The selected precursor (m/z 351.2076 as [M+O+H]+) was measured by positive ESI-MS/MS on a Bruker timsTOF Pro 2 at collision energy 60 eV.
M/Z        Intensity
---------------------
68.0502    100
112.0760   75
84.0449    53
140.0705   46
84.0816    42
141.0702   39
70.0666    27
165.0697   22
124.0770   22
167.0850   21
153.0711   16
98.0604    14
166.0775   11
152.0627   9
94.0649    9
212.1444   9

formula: C22H26N2O
smiles: c1(C2CCN(C(=O)C3CC4CCC3N4)CC2)cccc2ccccc12
